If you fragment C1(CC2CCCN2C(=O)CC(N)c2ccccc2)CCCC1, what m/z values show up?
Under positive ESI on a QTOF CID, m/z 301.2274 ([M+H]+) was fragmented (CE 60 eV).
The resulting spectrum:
below 5%: 82.0654 110.0973 136.1118 | 5-30%: 67.0547 70.0660 77.0392 84.0807 91.0548 93.0705 96.0813 100.0763 103.0550 107.0851 131.0497 152.1440 | above 30% of base peak: 79.0546 81.0705 95.0860 98.0605 106.0655
